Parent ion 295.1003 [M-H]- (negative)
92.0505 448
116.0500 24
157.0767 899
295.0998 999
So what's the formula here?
C16H13FN4O
Major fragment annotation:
157.0767 C10H9N2-
Report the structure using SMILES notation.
Cc1cc(C(=O)Nc2ccc(F)nc2)nn1-c1ccccc1
Can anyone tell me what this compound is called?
N-(6-fluoropyridin-3-yl)-5-methyl-1-phenyl-1H-pyrazole-3-carboxamide
Instrument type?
Bruker timsTOF Pro 2
Energy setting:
stepped 20/40/60 eV
Collision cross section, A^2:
176.0
